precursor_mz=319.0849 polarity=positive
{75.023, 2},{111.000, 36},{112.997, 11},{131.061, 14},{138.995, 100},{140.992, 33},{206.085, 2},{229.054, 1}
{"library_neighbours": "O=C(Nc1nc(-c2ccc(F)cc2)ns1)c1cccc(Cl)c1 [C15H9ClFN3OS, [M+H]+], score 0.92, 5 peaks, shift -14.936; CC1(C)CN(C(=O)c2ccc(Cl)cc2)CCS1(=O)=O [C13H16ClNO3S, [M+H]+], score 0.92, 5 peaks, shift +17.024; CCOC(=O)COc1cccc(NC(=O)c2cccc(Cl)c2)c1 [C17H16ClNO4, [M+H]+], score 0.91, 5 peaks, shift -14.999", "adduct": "[M+H]+", "neutral_mass": "318.0771", "candidate_formulas": "C12H16FN2O5P (-1.5 ppm), C16H15ClN2O3 (+1.6 ppm), C14H14N4O3S (-3.3 ppm); 75 CHNOPSFCl formulas within 10 ppm", "formula": "C16H15ClN2O3", "precursor_ion": "C16H16ClN2O3+", "fragments": "138.995 C7H4ClO+; 131.061 C8H7N2+; 111.000 C6H4Cl+", "smiles": "O=C(COC)Nc1ccccc1NC(=O)c1ccc(Cl)cc1", "instrument": "Bruker timsTOF Pro 2", "collision_energy": "40 eV", "ccs": "172.8"}
